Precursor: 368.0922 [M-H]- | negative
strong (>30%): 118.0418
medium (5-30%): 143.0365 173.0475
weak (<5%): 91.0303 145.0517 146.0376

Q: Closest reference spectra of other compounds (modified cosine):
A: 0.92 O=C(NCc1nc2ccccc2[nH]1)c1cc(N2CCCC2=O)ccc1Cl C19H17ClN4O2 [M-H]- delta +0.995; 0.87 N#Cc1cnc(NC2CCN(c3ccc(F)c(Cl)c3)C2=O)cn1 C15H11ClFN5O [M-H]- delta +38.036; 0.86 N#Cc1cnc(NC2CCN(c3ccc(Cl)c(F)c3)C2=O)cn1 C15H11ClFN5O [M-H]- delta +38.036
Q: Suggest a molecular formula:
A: C18H16ClN5O2
Q: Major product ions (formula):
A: 173.0475 C8H5N4O-, 145.0517 C7H5N4-, 118.0418 C6H4N3-
Q: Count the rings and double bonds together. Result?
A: 13
Q: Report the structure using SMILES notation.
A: c1cnc2[nH]c(CNC(=O)c3cc(N4CCCC4=O)ccc3Cl)nc2c1
Q: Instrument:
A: Bruker timsTOF Pro 2
Q: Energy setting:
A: 60 eV
Q: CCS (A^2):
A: 182.2
